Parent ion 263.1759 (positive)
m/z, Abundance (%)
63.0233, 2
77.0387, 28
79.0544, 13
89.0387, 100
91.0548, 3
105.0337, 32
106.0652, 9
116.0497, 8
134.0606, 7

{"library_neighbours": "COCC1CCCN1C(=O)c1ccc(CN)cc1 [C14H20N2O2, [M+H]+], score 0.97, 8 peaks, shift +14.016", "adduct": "[M+H]+", "candidate_formulas": "C8H22N8S (-0.7 ppm), C15H22N2O2 (+1.9 ppm), C13H27O3P (-4.4 ppm), C14H27ClO2 (-5.1 ppm), C10H23ClN6 (+5.2 ppm); 7 CHNOPSFCl formulas within 10 ppm", "formula": "C15H22N2O2", "fragments": "106.0652 C7H8N+, 105.0337 C7H5O+, 89.0387 C7H5+, 79.0544 C6H7+, 77.0387 C6H5+", "name": "1-{4-[3-(methoxymethyl)piperidine-1-carbonyl]phenyl}methanamine", "smiles": "COCC1CCCN(C(=O)c2ccc(CN)cc2)C1", "instrument": "Bruker timsTOF Pro 2", "collision_energy": "60 eV", "ccs": "161.0"}
